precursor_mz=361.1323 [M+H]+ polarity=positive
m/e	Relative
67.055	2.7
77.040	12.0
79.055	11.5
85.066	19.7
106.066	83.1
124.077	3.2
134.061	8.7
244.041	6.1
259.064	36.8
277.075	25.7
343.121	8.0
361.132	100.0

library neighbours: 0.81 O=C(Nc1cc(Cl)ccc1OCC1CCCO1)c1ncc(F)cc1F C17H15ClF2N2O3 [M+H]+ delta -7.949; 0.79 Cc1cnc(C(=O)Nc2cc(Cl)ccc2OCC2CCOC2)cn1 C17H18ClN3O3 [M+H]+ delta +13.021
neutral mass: 360.1241
formula: C19H21ClN2O3
diagnostic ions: 77.040 = phenyl
name: N-{5-chloro-2-[(oxolan-2-yl)methoxy]phenyl}-4-ethylpyridine-2-carboxamide
smiles: CCc1ccnc(C(=O)Nc2cc(Cl)ccc2OCC2CCCO2)c1
instrument: Bruker timsTOF Pro 2
collision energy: 20/40/60 eV combined
ccs: 181.2
